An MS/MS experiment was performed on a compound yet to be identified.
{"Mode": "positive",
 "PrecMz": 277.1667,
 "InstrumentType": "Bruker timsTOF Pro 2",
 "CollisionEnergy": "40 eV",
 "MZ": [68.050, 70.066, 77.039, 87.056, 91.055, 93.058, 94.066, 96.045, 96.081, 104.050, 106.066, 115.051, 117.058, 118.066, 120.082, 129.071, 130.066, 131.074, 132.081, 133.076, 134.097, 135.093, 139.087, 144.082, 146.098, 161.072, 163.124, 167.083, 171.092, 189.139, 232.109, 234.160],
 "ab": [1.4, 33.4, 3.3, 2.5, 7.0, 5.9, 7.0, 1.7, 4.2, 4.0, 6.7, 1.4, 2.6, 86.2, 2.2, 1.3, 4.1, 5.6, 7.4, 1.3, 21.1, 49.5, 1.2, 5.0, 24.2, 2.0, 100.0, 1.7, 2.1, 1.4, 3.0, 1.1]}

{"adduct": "[M+H]+", "formula": "C14H20N4O2", "smiles": "CC(NC(N)=O)C(=O)N1CCC(Nc2ccccc2)C1", "name": "{1-oxo-1-[3-(phenylamino)pyrrolidin-1-yl]propan-2-yl}urea"}
